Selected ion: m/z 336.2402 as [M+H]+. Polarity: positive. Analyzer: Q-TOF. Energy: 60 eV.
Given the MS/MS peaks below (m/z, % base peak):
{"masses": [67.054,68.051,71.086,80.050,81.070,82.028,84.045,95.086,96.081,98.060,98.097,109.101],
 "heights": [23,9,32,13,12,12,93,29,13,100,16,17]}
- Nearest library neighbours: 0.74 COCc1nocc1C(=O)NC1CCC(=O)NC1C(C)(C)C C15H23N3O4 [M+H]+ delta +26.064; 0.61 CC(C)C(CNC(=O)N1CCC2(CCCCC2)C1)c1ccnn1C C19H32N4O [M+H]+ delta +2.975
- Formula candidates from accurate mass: C14H30FN5O3 (-1.0 ppm), C17H29N5O2 (+2.4 ppm), C12H30ClN9 (+4.9 ppm), C12H27F2N9 (-8.4 ppm), C15H28F3N5 (+9.7 ppm); 11 CHNOPSFCl formulas within 10 ppm
- Neutral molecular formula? C17H29N5O2
- What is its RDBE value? 6
- Give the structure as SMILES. CC(C)CCn1cc(C(=O)NC2CCC(=O)NC2C(C)(C)C)nn1
